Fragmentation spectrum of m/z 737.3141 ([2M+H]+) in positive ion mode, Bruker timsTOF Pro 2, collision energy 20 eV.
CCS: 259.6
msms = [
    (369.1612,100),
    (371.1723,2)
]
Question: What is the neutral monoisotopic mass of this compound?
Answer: 368.1536
Question: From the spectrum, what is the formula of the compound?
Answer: C21H21FN2O3
